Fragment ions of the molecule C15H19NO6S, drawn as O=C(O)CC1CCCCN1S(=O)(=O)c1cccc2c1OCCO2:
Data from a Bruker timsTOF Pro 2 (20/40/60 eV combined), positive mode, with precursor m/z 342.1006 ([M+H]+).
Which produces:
ion 77.0390: 2
ion 79.0184: 3
ion 79.0548: 2
ion 84.0812: 6
ion 107.0133: 68
ion 135.0445: 44
ion 199.0065: 20
ion 282.0800: 100
ion 342.1005: 5
CCS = 165.8
